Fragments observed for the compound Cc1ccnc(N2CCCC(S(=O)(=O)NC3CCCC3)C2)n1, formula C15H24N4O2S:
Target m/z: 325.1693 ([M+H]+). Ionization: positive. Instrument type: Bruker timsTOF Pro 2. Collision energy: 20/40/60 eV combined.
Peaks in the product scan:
MAJOR (> 30 %): 176.119 [C10H14N3+]; 325.170 [C15H25N4O2S+]; 148.088 [C8H10N3+] | MODERATE (5–30 %): 122.072 [C6H8N3+]; 240.080 [C10H14N3O2S+]; 93.046 [C5H5N2+] | MINOR (≤ 5 %): 134.073 [C7H8N3+]; 162.103 [C9H12N3+]; 147.082; 110.072 [C5H8N3+]
